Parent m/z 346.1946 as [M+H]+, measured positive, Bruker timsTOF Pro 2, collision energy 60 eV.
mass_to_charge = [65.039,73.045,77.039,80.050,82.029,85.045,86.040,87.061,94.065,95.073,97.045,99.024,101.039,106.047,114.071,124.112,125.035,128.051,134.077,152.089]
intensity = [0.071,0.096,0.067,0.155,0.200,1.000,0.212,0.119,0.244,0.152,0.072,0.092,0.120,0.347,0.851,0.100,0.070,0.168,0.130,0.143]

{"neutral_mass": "345.1864", "precursor_ion": "C16H26F2N3O3+", "formula": "C16H25F2N3O3", "groups": "alcohol; urea; piperidine", "smiles": "CCC(CC)c1cc(CNC(=O)N2CCC(F)(F)C(CO)C2)on1"}
